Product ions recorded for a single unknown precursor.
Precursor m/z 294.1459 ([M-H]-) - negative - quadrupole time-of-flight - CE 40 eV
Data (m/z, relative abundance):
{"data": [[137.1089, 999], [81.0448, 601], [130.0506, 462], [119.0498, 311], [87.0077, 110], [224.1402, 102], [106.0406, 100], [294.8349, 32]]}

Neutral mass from [M-H]-: 294.1459 + 1.0073 = 295.1532 Da.
20 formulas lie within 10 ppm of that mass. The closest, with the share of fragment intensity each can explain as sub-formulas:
C14H21N3O4 -0.1 ppm, 99%
C9H22ClN7O2 +2.8 ppm, 84%
C8H22N7O3P +3.4 ppm, 84%
C10H17N9O2 +9.0 ppm, 99%
Explained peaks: C14H21N3O4 ties C10H17N9O2. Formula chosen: C14H21N3O4 (-0.1 ppm, RDBE 6).
Which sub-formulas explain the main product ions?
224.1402 C11H18N3O2-, loss of C3H2O2
137.1089 C8H13N2-, loss of C6H7NO4
130.0506 C5H8NO3-, loss of C9H12N2O
106.0406 C5H4N3-, loss of C9H16O4
87.0077 C3H3O3-, loss of C11H17N3O
81.0448 C4H5N2-, loss of C10H15NO4
Note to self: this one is Cc1c(C(=O)N2CCOC(C(=O)O)C2)cnn1C(C)(C)C, C14H21N3O4.
